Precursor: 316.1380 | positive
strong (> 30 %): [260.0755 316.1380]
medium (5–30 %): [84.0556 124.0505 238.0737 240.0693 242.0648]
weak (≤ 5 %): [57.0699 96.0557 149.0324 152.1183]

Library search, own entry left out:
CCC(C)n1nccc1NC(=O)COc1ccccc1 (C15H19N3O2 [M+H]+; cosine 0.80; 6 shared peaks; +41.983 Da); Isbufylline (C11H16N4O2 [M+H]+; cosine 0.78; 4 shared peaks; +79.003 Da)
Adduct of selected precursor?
[M+H]+
Monoisotopic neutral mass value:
315.1307
Predicted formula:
C13H16F3N5O
Determine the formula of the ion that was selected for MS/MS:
C13H17F3N5O+
Annotated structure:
CCCCn1nccc1NC(=O)Cn1ccc(C(F)(F)F)n1
Instrument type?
Orbitrap ID-X
Which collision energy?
20% (normalized)
